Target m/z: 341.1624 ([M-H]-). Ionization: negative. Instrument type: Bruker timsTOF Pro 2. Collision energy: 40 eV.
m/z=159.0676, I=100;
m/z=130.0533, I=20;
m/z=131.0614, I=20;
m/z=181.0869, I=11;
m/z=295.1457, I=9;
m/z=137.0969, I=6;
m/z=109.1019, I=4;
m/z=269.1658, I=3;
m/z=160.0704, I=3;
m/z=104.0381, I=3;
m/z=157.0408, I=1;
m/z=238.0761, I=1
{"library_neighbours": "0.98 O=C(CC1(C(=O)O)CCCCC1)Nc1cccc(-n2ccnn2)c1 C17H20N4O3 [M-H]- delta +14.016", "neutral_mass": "342.1692", "candidate_formulas": "C18H22N4O3 (+1.4 ppm), C12H28Cl2N6O (-1.4 ppm), C14H26F3N2O2P (+3.7 ppm), C15H32Cl2N2S (+9.8 ppm), C10H23FN6O6 (+9.8 ppm); 50 CHNOPSFCl formulas within 10 ppm", "formula": "C18H22N4O3", "precursor_ion": "C18H21N4O3-", "smiles": "O=C(CC1(C(=O)O)CCCCCC1)Nc1cccc(-n2ccnn2)c1"}
